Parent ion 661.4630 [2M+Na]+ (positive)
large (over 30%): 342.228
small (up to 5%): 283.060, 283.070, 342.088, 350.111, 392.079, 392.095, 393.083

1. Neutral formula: C17H29N5O
2. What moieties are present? amide; tertiary amine; piperidine; piperazine; pyrazole
3. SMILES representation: CCC1CCCCN1C(=O)CN1CCN(c2cc(C)[nH]n2)CC1
4. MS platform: Bruker timsTOF Pro 2
5. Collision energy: 60 eV
6. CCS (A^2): 259.9
